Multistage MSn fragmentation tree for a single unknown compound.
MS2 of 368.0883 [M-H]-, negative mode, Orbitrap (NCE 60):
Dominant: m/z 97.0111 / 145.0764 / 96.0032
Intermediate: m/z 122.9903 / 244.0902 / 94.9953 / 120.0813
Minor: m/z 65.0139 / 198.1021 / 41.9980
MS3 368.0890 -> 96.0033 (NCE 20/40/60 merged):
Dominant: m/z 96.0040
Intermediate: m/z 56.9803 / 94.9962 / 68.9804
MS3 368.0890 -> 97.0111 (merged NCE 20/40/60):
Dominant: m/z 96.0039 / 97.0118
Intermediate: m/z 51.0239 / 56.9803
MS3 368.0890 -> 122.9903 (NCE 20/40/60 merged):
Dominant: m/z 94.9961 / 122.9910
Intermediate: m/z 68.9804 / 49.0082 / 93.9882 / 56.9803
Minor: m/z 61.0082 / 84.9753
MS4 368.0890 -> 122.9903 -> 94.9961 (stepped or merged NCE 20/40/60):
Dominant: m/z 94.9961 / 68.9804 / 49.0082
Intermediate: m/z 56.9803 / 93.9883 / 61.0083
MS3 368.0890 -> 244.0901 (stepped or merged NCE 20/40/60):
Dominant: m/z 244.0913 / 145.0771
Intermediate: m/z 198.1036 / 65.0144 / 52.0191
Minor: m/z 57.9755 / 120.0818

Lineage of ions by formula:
C19H18N3OS2- -(C14H14N3OS)-> C5H4S-
C19H18N3OS2- -(C14H13N3OS)-> C5H5S-
C19H18N3OS2- -(C13H15N3S)-> C6H3OS- -(CO)-> C5H3S-
C19H18N3OS2- -(C6H4OS)-> C13H14N3S-
Best-fit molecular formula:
C19H19N3OS2
Tentative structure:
Cc1cccc(-n2nc3c(c2NC(=O)Cc2cccs2)CSC3)c1C
